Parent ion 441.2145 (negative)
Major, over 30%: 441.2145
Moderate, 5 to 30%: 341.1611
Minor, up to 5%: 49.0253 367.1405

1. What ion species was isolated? [M-H]-
2. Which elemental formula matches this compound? C23H30N4O5
3. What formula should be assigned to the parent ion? C23H29N4O5-
4. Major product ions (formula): 341.1611 C18H21N4O3-
5. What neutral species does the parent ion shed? C5H8O2 (a Boc group, as isobutene + CO2) to 341.1611
6. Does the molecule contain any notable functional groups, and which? amide; carbamate; benzene ring; piperidine; pyrazole
7. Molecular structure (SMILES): CC(C)(C)OC(=O)N1CCCC(C(=O)Nc2cnn(CC3COc4ccccc4O3)c2)C1
8. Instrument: Orbitrap ID-X
9. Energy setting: NCE 20%
